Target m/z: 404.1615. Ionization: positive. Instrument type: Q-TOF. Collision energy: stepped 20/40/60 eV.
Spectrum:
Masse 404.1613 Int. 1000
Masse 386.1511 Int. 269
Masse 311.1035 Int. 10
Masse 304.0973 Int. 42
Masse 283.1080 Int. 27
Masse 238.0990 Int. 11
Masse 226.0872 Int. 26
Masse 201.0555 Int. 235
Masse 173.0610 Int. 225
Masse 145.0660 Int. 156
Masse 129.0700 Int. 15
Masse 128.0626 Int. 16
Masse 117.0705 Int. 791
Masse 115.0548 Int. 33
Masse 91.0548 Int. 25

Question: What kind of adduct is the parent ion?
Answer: [M+H]+
Question: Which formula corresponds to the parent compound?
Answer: C23H21N3O4
Question: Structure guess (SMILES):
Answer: Cc1cc(C)c2c(=O)cc(C(=O)Nc3c(C)n(C)n(-c4ccccc4)c3=O)oc2c1
Question: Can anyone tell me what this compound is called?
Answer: N-(1,5-dimethyl-3-oxo-2-phenyl-2,3-dihydro-1H-pyrazol-4-yl)-5,7-dimethyl-4-oxo-4H-chromene-2-carboxamide
